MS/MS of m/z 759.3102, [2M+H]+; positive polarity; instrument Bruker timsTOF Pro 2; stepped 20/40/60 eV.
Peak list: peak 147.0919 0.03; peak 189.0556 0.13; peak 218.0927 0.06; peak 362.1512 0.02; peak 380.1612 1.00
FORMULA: C21H21N3O4
SMILES: COc1cccc2c(C)c(C(=O)NC3CCCN(c4cccnc4)C3=O)oc12
